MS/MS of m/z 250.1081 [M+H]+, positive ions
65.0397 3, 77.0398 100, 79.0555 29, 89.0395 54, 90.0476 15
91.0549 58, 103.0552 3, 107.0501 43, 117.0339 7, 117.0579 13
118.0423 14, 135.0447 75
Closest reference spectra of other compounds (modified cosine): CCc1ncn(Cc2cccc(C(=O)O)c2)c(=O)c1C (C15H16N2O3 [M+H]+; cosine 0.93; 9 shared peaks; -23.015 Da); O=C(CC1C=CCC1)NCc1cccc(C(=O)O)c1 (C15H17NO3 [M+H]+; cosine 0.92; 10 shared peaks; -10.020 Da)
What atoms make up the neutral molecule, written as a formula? C13H15NO4
Determine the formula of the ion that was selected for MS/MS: C13H16NO4+
Elucidated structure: COC1CN(C(=O)Cc2cccc(C(=O)O)c2)C1
Instrument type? Bruker timsTOF Pro 2
CE: 60 eV
Collision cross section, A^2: 217.9
